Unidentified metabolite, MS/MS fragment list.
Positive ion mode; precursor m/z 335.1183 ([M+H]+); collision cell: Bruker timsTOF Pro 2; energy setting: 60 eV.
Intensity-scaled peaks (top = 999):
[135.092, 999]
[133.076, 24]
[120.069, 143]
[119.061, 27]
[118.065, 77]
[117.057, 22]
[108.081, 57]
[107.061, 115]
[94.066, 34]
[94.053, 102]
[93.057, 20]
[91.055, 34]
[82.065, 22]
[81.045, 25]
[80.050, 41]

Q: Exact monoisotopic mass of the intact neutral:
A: 334.1100
Q: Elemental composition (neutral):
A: C15H18N4O3S
Q: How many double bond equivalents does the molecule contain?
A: 9
Q: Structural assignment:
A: NC(=O)c1cccc(S(=O)(=O)NCc2cn3c(n2)CCCC3)c1
Q: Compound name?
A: 3-[({5H,6H,7H,8H-imidazo[1,2-a]pyridin-2-yl}methyl)sulfamoyl]benzamide
